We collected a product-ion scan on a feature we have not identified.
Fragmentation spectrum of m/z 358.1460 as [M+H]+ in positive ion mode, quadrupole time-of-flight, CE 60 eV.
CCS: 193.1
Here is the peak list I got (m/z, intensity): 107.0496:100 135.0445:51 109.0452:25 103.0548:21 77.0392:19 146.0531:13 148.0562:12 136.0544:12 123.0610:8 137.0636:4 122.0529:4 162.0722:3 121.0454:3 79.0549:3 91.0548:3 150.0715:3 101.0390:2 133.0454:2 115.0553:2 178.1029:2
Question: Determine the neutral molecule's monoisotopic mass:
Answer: 357.1376
Question: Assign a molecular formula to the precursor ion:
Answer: C20H21FNO4+
Question: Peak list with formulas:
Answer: 146.0531 C10H7F+, 135.0445 C8H7O2+, 109.0452 C7H6F+, 107.0496 C7H7O+, 103.0548 C8H7+
Question: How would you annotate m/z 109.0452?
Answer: C7H6F+
Question: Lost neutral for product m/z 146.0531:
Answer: C10H14NO4
Question: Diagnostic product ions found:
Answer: 109.0452 = fluorobenzyl
Question: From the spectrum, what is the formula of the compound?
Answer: C20H20FNO4
Question: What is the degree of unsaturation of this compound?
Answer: 11
Question: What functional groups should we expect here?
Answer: carboxylic acid, amide, benzene ring, morpholine, aryl fluoride
Question: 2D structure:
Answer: CC1CN(C(=O)Cc2ccc(C(=O)O)cc2)CC(c2ccc(F)cc2)O1
